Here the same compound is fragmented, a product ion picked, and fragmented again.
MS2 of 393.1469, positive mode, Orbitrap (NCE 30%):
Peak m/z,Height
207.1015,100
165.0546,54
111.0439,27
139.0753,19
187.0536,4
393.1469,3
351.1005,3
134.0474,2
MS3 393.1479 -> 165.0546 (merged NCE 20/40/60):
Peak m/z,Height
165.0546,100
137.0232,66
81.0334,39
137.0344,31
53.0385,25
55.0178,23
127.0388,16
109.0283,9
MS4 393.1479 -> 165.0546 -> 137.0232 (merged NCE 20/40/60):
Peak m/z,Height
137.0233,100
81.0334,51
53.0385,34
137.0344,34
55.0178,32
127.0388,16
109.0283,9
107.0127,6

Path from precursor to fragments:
C19H25N2O5S+ -(C10H16N2O2S)-> C9H9O3+ -(C2H4)-> C7H5O3+
1. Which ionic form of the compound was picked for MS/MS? [M+H]+
2. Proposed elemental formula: C19H24N2O5S
3. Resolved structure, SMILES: CCCOc1ccc(C(=O)Nc2cccc(NS(C)(=O)=O)c2)cc1OCC
